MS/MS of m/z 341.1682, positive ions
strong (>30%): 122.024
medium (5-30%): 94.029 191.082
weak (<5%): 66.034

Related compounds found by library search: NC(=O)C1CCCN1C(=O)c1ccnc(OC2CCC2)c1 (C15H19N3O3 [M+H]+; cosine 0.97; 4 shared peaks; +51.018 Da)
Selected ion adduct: [M+H]+
Monoisotopic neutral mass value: 340.1598
Which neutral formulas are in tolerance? C14H23F3N2O4 (-0.2 ppm), C18H26FO3P (+1.7 ppm), C17H22F2N2O3 (+3.2 ppm), C17H25FN2O2S (-3.4 ppm), C14H29ClN2O3S (+6.4 ppm); 46 CHNOPSFCl formulas within 10 ppm
Give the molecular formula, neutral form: C17H22F2N2O3
Assign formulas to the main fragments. 94.029 C5H4NO+
Compute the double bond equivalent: 7
Can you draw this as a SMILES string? O=C(c1ccnc(OC2CCCCC2)c1)N1CCC(OC(F)F)C1
Which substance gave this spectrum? 2-(cyclohexyloxy)-4-[(3S)-3-(difluoromethoxy)pyrrolidine-1-carbonyl]pyridine
Which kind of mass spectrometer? Bruker timsTOF Pro 2
CE: 40 eV
Collision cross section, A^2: 184.1
